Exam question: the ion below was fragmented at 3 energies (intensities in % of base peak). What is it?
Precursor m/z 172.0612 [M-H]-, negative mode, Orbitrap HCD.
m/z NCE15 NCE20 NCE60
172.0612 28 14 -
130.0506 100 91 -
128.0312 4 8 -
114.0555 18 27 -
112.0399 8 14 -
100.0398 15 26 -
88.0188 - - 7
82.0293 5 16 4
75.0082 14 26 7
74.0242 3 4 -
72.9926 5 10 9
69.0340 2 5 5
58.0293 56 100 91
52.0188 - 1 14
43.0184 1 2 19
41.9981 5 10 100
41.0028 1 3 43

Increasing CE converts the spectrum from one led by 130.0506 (C5H8NO3-) to one led by 41.9981 (CNO-).
FRAGMENTS: 130.0506 C5H8NO3-; 114.0555 C5H8NO2-; 112.0399 C5H6NO2-; 100.0398 C4H6NO2-; 82.0293 C4H4NO-; 75.0082 C2H3O3-; 58.0293 C2H4NO-; 52.0188 C3H2N-
FORMULA: C7H11NO4
SMILES: CC(=O)N1CC(OCC(=O)O)C1
